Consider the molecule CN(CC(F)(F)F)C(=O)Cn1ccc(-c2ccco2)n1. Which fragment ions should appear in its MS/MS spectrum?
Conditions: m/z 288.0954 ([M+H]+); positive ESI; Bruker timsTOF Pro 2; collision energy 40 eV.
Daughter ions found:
≤ 5 %: 91.055	95.061	105.046
5–30 %: 93.045	112.038	117.045	120.045	126.053	154.048
> 30 %: 92.050	119.061	147.056
Collision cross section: 157.7
